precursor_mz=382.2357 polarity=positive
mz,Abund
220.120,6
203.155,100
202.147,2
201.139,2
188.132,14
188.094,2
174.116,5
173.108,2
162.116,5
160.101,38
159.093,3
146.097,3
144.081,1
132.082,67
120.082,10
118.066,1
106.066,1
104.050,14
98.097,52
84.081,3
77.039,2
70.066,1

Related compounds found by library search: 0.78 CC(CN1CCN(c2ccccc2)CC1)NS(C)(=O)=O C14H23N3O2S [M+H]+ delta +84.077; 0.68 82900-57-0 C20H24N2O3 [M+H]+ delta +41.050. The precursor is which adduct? [M+H]+. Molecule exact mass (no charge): 381.2277. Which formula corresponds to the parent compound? C20H27N7O. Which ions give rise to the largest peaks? 203.155 C13H19N2+, 132.082 C9H10N+, 98.097 C6H12N+. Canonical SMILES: COCc1cc(NC(C)CN2CCN(c3ccccc3)CC2)n2ncnc2n1. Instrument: Bruker timsTOF Pro 2. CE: 40 eV. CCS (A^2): 196.5.
